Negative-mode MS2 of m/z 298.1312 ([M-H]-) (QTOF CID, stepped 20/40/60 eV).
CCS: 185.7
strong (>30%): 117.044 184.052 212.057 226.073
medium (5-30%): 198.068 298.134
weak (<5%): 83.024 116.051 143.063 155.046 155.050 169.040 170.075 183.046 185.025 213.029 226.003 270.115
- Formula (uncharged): C15H17N5O2
- Inferred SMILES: CC(C)C(O)Cn1cnc2c(nnn2-c2ccccc2)c1=O
